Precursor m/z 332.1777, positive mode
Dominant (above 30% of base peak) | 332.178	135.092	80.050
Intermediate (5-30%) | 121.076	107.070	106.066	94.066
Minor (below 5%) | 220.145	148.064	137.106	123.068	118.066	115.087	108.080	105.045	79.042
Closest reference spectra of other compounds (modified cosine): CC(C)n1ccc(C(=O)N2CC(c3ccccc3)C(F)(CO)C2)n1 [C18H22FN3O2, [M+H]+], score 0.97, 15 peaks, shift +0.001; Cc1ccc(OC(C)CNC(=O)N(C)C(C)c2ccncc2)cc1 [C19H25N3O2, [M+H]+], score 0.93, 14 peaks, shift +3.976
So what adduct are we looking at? [M+H]+
Monoisotopic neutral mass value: 331.1696
Which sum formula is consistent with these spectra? C18H22FN3O2
Structure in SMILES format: CC(CNC(=O)N(C)C(C)c1ccncc1)Oc1ccccc1F
Known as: 1-[2-(2-fluorophenoxy)propyl]-3-methyl-3-[1-(pyridin-4-yl)ethyl]urea
Which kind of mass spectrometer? Bruker timsTOF Pro 2
Which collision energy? 20/40/60 eV combined
CCS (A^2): 177.8
